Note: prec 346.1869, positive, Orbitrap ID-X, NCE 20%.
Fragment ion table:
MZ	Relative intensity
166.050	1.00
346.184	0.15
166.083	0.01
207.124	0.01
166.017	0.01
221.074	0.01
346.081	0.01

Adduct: [M+H]+. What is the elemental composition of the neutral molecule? C17H23N5O3. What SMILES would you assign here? CCc1nc(C2CCN(C(=O)c3ccc(OC)nc3OC)CC2)n[nH]1. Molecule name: 3-[4-(5-ETHYL-4H-1,2,4-TRIAZOL-3-YL)PIPERIDINE-1-CARBONYL]-2,6-DIMETHOXYPYRIDINE.
